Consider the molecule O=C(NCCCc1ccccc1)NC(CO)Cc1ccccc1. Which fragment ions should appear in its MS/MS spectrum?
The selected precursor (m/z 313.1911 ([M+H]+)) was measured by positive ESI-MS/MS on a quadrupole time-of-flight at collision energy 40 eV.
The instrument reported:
Masse 91.0546 Int. 100
Masse 105.0704 Int. 7
Masse 115.0549 Int. 2
Masse 117.0703 Int. 37
Masse 152.1075 Int. 4
Collision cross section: 171.7
